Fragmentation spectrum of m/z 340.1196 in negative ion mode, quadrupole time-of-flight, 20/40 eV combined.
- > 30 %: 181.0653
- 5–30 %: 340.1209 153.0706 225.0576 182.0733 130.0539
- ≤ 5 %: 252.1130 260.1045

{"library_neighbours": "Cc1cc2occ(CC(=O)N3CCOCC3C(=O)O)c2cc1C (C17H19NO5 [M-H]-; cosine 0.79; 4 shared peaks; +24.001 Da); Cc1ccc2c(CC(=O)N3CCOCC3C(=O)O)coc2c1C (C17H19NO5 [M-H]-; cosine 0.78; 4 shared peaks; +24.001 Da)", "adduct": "[M-H]-", "formula": "C19H19NO5", "smiles": "Cc1c(C(=O)N2CC(O)C(O)C(O)C2)oc2c1ccc1ccccc12"}
